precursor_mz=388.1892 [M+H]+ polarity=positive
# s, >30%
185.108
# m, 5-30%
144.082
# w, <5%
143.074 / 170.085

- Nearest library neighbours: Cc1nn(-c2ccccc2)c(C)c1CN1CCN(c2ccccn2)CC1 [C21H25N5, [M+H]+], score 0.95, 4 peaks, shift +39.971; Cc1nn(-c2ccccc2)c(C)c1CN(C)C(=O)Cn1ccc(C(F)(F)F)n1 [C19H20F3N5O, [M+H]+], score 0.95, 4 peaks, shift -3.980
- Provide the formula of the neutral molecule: C21H21N7O
- Assigned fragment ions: 185.108 C12H13N2+
- Tentative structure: Cc1nn(-c2ccccc2)c(C)c1CCC(=O)Nc1cccc(-n2cnnn2)c1
- Proposed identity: 3-(3,5-dimethyl-1-phenyl-1H-pyrazol-4-yl)-N-[3-(1H-1,2,3,4-tetrazol-1-yl)phenyl]propanamide
- Instrument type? Bruker timsTOF Pro 2
- Energy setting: 40 eV
- CCS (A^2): 187.2
